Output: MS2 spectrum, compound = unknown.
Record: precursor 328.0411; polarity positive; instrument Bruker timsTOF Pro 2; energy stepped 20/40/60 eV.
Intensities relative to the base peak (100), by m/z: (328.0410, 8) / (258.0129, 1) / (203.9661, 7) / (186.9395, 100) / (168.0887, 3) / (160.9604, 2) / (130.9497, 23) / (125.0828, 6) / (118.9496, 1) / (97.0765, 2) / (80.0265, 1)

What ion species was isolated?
[M+H]+
Which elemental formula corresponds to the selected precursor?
C11H15BrN5O2+
Major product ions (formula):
203.9661 C6H7BrNO2+; 186.9395 C6H4BrO2+; 130.9497 C4H4Br+
Write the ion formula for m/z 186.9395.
C6H4BrO2+
If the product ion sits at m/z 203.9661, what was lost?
C5H8N4
Give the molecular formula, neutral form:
C11H14BrN5O2
Structure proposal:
CCCC(NC(=O)c1oc(Br)cc1C)c1nnn[nH]1
